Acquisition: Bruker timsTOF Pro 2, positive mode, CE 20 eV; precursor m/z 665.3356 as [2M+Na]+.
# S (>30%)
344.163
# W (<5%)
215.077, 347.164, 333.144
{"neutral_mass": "321.1729", "formula": "C21H23NO2", "fragments": "344.163 C21H23NNaO2+"}
